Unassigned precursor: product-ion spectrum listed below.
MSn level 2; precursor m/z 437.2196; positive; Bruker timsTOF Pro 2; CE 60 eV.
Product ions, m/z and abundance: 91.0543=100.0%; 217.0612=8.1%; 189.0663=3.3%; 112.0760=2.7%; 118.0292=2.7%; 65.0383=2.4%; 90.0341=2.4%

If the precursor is [M+H]+, then M = 437.2196 - 1.0073 = 436.2123 Da.
Of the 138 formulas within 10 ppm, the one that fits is C24H28N4O4 (+2.9 ppm, RDBE 13).
Assign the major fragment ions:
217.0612 C11H9N2O3+, loss of C13H20N2O
189.0663 C10H9N2O2+, loss of C14H20N2O2
91.0543 C7H7+, loss of C17H22N4O4; benzyl/tropylium
Fragment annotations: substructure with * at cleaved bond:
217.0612 *C(=O)c1cccc(-c2nnc(COC)o2)c1
189.0663 *c1cccc(-c2nnc(COC)o2)c1
91.0543 *Cc1ccccc1
The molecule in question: N-[(4-benzyl-1,4-oxazepan-2-yl)methyl]-3-[5-(methoxymethyl)-1,3,4-oxadiazol-2-yl]benzamide (C24H28N4O4), SMILES COCc1nnc(-c2cccc(C(=O)NCC3CN(Cc4ccccc4)CCCO3)c2)o1.
